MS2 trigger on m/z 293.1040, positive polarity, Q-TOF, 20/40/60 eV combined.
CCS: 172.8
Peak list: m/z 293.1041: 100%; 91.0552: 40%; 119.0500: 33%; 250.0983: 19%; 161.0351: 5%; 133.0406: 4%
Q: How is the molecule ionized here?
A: [M+H]+
Q: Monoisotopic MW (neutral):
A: 292.0960
Q: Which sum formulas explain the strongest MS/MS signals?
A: 133.0406 C7H5N2O+, 91.0552 C7H7+
Q: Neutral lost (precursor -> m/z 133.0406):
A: C9H8N2O
Q: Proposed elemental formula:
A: C16H12N4O2
Q: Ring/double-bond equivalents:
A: 13
Q: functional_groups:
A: benzene ring, pyridine
Q: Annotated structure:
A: Cc1cccc(-c2nnc(-c3cnc4onc(C)c4c3)o2)c1
